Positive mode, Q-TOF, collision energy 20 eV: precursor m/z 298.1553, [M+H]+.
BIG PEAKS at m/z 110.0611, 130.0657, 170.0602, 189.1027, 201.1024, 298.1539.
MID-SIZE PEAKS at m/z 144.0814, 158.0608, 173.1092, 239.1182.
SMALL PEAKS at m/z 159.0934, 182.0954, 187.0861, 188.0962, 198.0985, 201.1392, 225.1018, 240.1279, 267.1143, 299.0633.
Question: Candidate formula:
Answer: C17H19N3O2
Question: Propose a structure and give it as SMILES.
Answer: n1oc(C)c(CN(C)C(=O)Cc2c[nH]c3ccccc23)c1C
